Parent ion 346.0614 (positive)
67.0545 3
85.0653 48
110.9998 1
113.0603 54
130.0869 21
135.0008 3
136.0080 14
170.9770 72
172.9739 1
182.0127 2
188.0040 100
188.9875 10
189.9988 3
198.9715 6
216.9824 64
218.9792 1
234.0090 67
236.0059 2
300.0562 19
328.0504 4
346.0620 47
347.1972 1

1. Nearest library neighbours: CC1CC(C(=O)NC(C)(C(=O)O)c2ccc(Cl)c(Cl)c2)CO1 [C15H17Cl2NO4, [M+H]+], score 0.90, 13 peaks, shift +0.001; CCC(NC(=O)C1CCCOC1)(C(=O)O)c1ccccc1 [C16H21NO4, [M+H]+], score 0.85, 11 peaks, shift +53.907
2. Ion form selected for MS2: [M+H]+
3. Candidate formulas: C15H17Cl2NO4 (+1.9 ppm), C11H18ClF2N3OS2 (-1.9 ppm), C11H10ClF2N7O2 (-3.3 ppm), C13H13ClF5NO2 (-4.0 ppm); 107 CHNOPSFCl formulas within 10 ppm
4. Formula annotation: C15H17Cl2NO4
5. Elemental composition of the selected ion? C15H18Cl2NO4+
6. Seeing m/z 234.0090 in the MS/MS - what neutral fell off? C6H8O2
7. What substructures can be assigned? carboxylic acid; amide; benzene ring; aryl chloride
8. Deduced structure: CC(NC(=O)C1CCCOC1)(C(=O)O)c1ccc(Cl)c(Cl)c1
9. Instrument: Bruker timsTOF Pro 2
10. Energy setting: stepped 20/40/60 eV
11. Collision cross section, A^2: 176.3
